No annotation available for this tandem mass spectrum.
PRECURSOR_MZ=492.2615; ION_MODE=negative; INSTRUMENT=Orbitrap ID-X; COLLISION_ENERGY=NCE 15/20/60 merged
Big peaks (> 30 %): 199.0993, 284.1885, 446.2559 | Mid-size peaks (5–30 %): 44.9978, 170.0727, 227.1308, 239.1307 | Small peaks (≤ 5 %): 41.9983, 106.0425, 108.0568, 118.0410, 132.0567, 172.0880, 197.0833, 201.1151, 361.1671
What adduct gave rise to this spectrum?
[M+HCOO]-
Are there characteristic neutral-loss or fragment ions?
41.9983 = cyanate
Best-fit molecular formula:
C26H33N5O2
Hydrogen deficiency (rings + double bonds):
13
Tentative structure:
CCOc1ccc(CC(=O)N2CCC3(CC2)Nc2cccnc2N=C3NC2CCCC2)cc1
Identity:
1-[3'-(CYCLOPENTYLAMINO)-1'H-SPIRO[PIPERIDINE-4,2'-PYRIDO[2,3-B]PYRAZIN]-1-YL]-2-(4-ETHOXYPHENYL)ETHAN-1-ONE
